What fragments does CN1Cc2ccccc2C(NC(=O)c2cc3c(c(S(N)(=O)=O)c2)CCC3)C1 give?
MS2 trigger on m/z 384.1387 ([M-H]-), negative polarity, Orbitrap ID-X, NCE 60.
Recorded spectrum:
41.9981: 22
61.9701: 20
63.9619: 7
79.9806: 100
116.0499: 3
144.0448: 5
196.0430: 22
239.0490: 7
